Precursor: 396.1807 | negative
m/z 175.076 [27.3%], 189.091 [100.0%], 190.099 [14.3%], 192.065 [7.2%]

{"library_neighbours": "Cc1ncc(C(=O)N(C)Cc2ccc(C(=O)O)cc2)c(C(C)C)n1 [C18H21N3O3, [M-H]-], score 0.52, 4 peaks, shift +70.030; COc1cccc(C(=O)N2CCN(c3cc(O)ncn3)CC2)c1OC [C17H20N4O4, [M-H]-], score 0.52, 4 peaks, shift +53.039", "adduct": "[M-H]-", "formula": "C23H27NO5", "fragments": "192.065 C10H10NO3-, 190.099 C12H14O2-, 189.091 C12H13O2-, 175.076 C11H11O2-", "smiles": "CCOC(=O)c1ccc(NC(=O)C2(c3ccc(OC)c(OC)c3)CCCC2)cc1", "instrument": "Orbitrap ID-X", "collision_energy": "NCE 45%"}
